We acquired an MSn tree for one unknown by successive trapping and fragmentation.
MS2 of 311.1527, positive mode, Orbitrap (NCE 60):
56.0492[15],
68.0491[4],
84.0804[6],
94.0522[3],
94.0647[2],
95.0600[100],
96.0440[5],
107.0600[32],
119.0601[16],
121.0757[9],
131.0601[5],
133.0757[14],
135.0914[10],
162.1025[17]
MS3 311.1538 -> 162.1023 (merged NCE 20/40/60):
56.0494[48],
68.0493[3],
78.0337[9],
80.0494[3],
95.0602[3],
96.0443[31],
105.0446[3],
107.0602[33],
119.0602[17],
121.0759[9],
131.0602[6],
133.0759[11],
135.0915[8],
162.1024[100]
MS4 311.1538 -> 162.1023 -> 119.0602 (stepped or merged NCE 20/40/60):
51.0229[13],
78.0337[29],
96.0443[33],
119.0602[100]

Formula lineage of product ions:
C14H23N4O2S+ -(C5H11NO2S)-> C9H12N3+ -(C2H5N)-> C7H7N2+
ADDUCT	[M+H]+
FORMULA	C14H22N4O2S
SMILES	O=S(=O)(N1CCCCC1)N1CCN(c2ccccn2)CC1
